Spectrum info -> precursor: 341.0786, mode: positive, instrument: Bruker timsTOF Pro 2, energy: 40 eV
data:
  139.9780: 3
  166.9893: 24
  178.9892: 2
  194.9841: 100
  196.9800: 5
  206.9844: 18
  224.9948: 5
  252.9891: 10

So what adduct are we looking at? [M+H]+
Which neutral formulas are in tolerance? C12H15F3N2O4S (+2.5 ppm), C11H18Cl2F4N2O (-5.6 ppm), C10H13ClN10S (-6.1 ppm), C16H7F3N6 (+8.5 ppm), C18H13FN2O2S (+9.3 ppm); 117 CHNOPSFCl formulas within 10 ppm
State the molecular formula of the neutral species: C12H15F3N2O4S
Looking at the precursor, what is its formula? C12H16F3N2O4S+
For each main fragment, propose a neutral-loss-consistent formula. 252.9891 C7H4F3N2O3S+, 206.9844 C6H2F3N2OS+, 194.9841 C5H2F3N2OS+
Name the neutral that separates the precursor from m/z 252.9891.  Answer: C5H12O
Deduced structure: CCOC(=O)c1nc(NC(=O)COC(C)C)sc1C(F)(F)F
Any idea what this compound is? ethyl 2-[2-(propan-2-yloxy)acetamido]-5-(trifluoromethyl)-1,3-thiazole-4-carboxylate
